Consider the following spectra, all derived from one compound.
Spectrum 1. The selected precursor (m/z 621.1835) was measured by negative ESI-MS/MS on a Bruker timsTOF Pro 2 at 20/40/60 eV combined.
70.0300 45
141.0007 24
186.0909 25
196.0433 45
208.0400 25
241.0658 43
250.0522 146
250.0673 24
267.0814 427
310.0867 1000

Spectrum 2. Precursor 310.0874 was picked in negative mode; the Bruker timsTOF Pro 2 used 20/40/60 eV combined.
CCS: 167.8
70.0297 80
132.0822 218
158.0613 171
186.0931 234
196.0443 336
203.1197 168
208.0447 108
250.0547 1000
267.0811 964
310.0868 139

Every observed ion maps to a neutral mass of 311.0954 from 621.1835 as [2M-H]-; 311.0947 from 310.0874 as [M-H]-.
Which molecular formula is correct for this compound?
C13H17N3O4S
Give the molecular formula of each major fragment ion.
from the [2M-H]- precursor, 310.0867 C13H16N3O4S-, 196.0433 C9H10NO2S-, 70.0300 C3H4NO-
Canonical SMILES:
NC(=O)NC(=O)CCN1CCS(=O)(=O)c2ccccc2C1
